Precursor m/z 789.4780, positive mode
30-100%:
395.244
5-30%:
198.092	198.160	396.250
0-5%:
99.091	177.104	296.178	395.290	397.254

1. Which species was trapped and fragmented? [2M+H]+
2. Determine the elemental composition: C23H30N4O2
3. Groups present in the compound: amide; tertiary amine; benzene ring; pyridine; piperazine; pyrrolidine
4. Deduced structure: Cc1nc2ccccc2c(C)c1CC(=O)N1CCN(CC(=O)N2CCCC2)CC1
5. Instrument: Bruker timsTOF Pro 2
6. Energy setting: 60 eV
7. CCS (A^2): 281.1
